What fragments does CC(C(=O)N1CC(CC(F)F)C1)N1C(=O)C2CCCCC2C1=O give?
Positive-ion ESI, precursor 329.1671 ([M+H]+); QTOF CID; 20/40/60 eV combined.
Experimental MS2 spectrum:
s [> 30 %]: 329.1676 180.1025. m [5–30 %]: 208.0974 122.0780 109.1017 81.0708 70.0298. w [≤ 5 %]: 152.1077 124.1127 109.0654.
Ion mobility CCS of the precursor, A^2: 175.1
